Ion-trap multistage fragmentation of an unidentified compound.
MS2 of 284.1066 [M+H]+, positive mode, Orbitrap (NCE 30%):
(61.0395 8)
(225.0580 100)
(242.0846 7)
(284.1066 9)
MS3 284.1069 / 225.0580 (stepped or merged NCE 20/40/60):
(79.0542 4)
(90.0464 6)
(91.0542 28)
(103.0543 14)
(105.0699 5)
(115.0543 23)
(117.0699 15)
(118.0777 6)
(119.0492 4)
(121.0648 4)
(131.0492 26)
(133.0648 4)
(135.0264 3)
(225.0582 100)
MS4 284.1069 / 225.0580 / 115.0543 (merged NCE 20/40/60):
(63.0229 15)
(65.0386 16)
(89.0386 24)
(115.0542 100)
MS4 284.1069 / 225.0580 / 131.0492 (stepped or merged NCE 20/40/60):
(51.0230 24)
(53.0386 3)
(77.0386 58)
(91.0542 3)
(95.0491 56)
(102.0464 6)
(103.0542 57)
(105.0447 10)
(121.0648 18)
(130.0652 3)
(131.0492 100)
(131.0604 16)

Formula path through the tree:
C12H18N3O3S+, minus CH5N3 gives C11H13O3S+, minus C2H6O3S gives C9H7+
1. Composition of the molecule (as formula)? C12H17N3O3S
2. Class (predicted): Prenol lipids / Monoterpenoids
3. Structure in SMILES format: CC(C)c1ccc(C(=O)N=C(N)N)cc1S(C)(=O)=O
